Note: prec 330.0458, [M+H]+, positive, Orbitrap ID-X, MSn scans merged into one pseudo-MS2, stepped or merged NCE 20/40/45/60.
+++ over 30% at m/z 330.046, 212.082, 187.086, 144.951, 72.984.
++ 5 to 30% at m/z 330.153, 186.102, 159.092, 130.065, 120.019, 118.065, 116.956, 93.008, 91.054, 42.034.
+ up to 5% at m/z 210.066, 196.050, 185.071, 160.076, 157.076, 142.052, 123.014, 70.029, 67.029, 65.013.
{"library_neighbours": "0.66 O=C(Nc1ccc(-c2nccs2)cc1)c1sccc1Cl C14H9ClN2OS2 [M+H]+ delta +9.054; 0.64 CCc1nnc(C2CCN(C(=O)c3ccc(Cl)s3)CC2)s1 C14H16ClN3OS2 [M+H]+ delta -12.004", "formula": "C16H12ClN3OS", "fragments": "212.082 C12H10N3O+, 186.102 C11H12N3+, 144.951 C5H2ClOS+", "smiles": "n1cc(NC(=O)c2ccc(Cl)s2)cnc1-c1ccc(C)cc1"}
